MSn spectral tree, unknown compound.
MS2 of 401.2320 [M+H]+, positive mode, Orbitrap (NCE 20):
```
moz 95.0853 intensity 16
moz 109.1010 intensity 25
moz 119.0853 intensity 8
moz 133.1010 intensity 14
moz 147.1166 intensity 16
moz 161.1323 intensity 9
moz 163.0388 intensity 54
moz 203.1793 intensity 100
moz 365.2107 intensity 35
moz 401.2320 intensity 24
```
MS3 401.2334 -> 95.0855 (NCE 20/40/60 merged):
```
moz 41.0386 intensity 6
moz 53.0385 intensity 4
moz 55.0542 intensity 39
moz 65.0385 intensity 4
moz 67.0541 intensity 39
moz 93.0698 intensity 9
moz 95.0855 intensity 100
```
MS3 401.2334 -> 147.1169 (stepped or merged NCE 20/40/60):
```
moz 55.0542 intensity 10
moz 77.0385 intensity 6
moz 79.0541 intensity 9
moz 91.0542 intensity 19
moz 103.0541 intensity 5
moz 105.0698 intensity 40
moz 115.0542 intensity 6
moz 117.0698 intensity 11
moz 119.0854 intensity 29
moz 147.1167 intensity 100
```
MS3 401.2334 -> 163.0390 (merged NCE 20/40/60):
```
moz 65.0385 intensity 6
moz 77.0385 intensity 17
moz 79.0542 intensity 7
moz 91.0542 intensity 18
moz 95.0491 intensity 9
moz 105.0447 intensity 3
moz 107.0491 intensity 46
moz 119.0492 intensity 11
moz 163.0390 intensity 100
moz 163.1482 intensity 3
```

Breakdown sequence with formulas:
C24H33O5+ -(C17H22O5)-> C7H11+
C24H33O5+ -(C13H18O5)-> C11H15+
C24H33O5+ -(C15H26O2)-> C9H7O3+
{"formula": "C24H32O5", "class": "Phenylpropanoids and polyketides / Coumarins and derivatives", "smiles": "CC1(O)CCC2C(C)(C)C(O)CCC2(C)C1COc1ccc2ccc(=O)oc2c1", "name": "7-[(2,6-dihydroxy-2,5,5,8a-tetramethyl-3,4,4a,6,7,8-hexahydro-1H-naphthalen-1-yl)methoxy]chromen-2-one"}
